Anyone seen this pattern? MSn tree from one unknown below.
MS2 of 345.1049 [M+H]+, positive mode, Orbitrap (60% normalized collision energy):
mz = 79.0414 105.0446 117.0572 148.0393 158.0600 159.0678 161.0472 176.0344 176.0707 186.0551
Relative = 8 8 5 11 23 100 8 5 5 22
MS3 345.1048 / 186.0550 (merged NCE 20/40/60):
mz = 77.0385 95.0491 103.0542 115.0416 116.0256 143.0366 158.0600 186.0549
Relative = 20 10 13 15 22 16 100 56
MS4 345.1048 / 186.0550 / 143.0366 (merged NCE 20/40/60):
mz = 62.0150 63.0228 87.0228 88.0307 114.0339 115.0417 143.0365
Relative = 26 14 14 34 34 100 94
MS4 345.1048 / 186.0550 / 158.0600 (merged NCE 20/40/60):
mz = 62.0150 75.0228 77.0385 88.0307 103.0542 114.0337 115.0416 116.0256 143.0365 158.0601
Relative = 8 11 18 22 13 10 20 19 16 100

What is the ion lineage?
C18H15F2N2O3+, minus C7H7F2NO gives C11H8NO2+, minus C2H3O gives C9H5NO+
C18H15F2N2O3+, minus C7H7F2NO gives C11H8NO2+, minus CO gives C10H8NO+
FORMULA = C18H14F2N2O3
SMILES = COc1ccc2nccc(C(=O)Nc3cccc(OC(F)F)c3)c2c1
NAME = N-[3-(difluoromethoxy)phenyl]-6-methoxyquinoline-4-carboxamide
